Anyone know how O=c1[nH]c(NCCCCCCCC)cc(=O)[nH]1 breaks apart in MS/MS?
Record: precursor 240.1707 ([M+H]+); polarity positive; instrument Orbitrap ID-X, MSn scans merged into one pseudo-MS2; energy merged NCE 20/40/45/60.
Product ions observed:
big peaks (above 30% of base peak): 240.1709
mid-size peaks (5-30%): 43.0542; 57.0697; 68.0130; 71.0853; 85.0395; 128.0453; 197.1649
small peaks (below 5%): 41.0385; 61.0395; 128.1433
